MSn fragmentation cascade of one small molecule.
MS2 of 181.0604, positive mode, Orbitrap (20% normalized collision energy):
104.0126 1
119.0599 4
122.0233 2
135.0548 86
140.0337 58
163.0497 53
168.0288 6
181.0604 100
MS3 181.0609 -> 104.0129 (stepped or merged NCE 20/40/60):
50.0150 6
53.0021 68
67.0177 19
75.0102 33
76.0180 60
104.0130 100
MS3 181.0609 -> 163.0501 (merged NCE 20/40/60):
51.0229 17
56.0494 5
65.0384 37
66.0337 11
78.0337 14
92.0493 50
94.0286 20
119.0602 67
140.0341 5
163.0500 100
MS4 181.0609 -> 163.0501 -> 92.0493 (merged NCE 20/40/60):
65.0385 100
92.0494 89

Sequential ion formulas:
C8H9N2O3+ -(C2H7NO2)-> C6H2NO+
C8H9N2O3+ -(H2O)-> C8H7N2O2+ -(C2HNO2)-> C6H6N+
1. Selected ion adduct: [M+H]+
2. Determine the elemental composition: C8H8N2O3
3. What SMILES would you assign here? CNC(=O)c1cccc(C(=O)O)n1
4. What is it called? 6-(methylcarbamoyl)pyridine-2-carboxylic acid
